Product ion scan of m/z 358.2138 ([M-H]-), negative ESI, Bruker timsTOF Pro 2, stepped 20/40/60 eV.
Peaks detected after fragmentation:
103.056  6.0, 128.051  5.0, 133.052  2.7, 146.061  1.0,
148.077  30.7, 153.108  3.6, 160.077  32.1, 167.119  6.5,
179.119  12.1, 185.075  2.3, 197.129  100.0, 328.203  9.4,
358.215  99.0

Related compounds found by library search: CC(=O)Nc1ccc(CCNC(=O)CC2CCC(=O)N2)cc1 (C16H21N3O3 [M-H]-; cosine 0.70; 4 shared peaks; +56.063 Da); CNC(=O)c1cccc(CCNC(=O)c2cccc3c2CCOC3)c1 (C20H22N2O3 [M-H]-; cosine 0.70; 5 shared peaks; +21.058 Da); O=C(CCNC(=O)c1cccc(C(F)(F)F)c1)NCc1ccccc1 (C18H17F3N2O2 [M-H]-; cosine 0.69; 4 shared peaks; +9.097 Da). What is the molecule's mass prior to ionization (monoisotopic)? 359.2209. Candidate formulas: C20H29N3O3 (+0.5 ppm), C18H34NO4P (-4.1 ppm), C10H30FN9O2S (-4.6 ppm), C14H31F2N3O5 (-5.8 ppm); 27 CHNOPSFCl formulas within 10 ppm. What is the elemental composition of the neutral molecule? C20H29N3O3. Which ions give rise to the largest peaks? 328.203 C19H26N3O2-; 197.129 C10H17N2O2-; 179.119 C10H15N2O-; 160.077 C10H10NO-; 148.077 C9H10NO-. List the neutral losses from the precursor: CH2O (formaldehyde) to 328.203. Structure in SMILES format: CNC(=O)c1cccc(CCNC(=O)C2COCCN2C2CCCC2)c1.
